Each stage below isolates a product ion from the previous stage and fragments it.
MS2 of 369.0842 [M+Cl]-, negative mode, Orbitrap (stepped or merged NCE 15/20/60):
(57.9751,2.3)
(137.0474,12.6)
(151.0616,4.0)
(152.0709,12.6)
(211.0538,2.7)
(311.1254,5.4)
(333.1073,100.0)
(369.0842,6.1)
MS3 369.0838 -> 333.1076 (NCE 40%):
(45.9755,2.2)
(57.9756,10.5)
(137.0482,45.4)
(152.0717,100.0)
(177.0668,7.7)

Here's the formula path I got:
C17H19ClFN2O2S- -(ClH)-> C17H18FN2O2S-
Give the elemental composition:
C17H19FN2O2S
Putative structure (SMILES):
COc1cc(NC(=S)NCCc2ccc(F)cc2)cc(OC)c1
What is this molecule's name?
1-(3,5-dimethoxyphenyl)-3-[2-(4-fluorophenyl)ethyl]thiourea
